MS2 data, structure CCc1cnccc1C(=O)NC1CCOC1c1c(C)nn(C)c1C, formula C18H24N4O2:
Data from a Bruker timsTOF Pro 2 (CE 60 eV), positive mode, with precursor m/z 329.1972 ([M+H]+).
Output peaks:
#1 77.0390 [22] "C6H5+"
#2 78.0345 [31] "C5H4N+"
#3 79.0545 [14]
#4 80.0498 [5] "C5H6N+"
#5 93.0577 [3] "C6H7N+"
#6 106.0656 [100] "C7H8N+"
#7 107.0495 [4]
#8 108.0813 [4] "C7H10N+"
#9 111.0923 [22] "C6H11N2+"
#10 116.0502 [10] "C8H6N+"
#11 123.0925 [10] "C7H11N2+"
#12 133.0526 [5]
#13 134.0607 [42] "C8H8NO+"
#14 139.0871 [4] "C7H11N2O+"
CCS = 183.3
